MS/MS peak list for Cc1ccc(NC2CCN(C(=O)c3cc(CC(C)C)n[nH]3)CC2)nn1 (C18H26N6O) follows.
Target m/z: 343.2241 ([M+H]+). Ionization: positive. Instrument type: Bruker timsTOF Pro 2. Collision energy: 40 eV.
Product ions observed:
151.087 | 100 "C8H11N2O+" / 110.072 | 9 "C5H8N3+" / 193.145 | 7 "C10H17N4+" / 84.081 | 3 "C5H10N+"
